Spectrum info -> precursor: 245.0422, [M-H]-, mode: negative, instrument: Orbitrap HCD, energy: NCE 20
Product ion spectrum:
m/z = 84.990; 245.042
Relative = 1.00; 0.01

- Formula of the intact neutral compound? C11H9F3O3
- What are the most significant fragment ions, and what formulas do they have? 84.990 CF3O-
- Structure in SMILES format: O=C(O)C1(c2cccc(OC(F)(F)F)c2)CC1
